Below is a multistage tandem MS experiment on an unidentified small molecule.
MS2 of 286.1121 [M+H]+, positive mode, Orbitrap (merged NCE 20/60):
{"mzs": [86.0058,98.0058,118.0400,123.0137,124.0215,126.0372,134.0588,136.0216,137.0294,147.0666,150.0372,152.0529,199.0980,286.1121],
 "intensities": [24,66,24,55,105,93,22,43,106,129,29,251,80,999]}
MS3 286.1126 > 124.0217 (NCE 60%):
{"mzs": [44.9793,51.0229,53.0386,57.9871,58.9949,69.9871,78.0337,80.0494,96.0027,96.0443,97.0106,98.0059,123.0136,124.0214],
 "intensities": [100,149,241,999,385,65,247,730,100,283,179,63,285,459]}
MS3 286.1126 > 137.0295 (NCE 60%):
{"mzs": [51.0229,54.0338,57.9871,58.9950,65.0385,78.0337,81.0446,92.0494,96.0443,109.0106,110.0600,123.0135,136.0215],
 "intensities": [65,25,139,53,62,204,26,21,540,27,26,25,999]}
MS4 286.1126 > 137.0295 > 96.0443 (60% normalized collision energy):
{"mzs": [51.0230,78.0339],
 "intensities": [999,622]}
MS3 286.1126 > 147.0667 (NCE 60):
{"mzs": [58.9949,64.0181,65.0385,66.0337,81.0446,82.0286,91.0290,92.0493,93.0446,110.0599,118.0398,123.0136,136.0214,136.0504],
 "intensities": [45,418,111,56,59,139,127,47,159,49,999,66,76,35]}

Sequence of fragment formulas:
C14H16N5S+ -(C8H10N4)-> C6H6NS+
C14H16N5S+ -(C7H9N4)-> C7H7NS+
C14H16N5S+ -(C7H9NS)-> C7H7N4+
Question: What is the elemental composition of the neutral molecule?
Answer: C14H15N5S
Question: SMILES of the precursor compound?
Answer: c1csc(C2CCN(c3ncnc4[nH]ccc34)CC2)n1
